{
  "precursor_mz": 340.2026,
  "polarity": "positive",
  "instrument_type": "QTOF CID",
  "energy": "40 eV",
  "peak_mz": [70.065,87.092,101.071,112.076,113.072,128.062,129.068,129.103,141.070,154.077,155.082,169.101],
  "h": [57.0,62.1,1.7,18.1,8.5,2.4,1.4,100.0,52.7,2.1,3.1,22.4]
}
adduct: [M+H]+
neutral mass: 339.1947
precursor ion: C20H26N3O2+
fragments: 169.101 C13H13+; 141.070 C11H9+; 129.103 C6H13N2O+; 87.092 C4H11N2+; 70.065 C4H8N+
diagnostic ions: 70.065 = pyrrolinium (proline/pyrrolidine immonium)
formula: C20H25N3O2
rdbe: 10
groups: amide, urea, benzene ring, pyrrolidine
smiles: CC(=O)N1CCC(NC(=O)NC(C)Cc2ccc3ccccc3c2)C1
